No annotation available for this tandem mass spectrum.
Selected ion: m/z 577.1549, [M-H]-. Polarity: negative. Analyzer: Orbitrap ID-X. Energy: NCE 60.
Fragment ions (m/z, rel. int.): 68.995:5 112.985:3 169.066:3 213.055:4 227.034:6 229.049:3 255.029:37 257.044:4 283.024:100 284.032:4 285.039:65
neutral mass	578.1636
precursor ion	C27H29O14-
formula	C27H30O14
np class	Shikimates and Phenylpropanoids / Flavonoids / Flavonols
smiles	CC1OC(Oc2cc(O)c3c(=O)c(OC4OC(C)C(O)C(O)C4O)c(-c4ccc(O)cc4)oc3c2)C(O)C(O)C1O
name	Kaempferitrin
reported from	Arabidopsis thaliana, Chenopodiastrum murale, Justicia spicigera and others
